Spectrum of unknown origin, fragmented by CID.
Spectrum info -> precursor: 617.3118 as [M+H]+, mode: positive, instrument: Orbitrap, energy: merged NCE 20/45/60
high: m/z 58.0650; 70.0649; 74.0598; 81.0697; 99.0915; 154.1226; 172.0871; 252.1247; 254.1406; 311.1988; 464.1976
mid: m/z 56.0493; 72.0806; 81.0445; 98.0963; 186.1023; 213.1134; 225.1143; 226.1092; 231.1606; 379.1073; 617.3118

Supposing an [M+H]+ ion, M works out to 617.3118 - 1.0073 = 616.3045 Da.
Formula: C33H41ClN8O2, +0.7 ppm, RDBE 17 (one of 253 candidates at 5 ppm).
MS2 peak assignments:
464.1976 C24H27ClN7O+, loss of C9H15NO
254.1406 C14H16N5+, loss of C19H26ClN3O2
252.1247 C14H14N5+, loss of C19H28ClN3O2
172.0871 C10H10N3+, loss of C23H32ClN5O2
154.1226 C9H16NO+, loss of C24H26ClN7O
99.0915 C5H11N2+, loss of C28H31ClN6O2
81.0697 C6H9+, loss of C27H33ClN8O2
74.0598 C3H8NO+, loss of C30H34ClN7O
70.0649 C4H8N+, loss of C29H34ClN7O2
ID: CCC(=O)NC1CCC(N2C(=O)N(c3ccccc3Cl)Cc3cnc(Nc4ccc(N5CCN(C)CC5)c(C)c4)nc32)CC1  FORMULA: C33H41ClN8O2
Chemical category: Piperazines
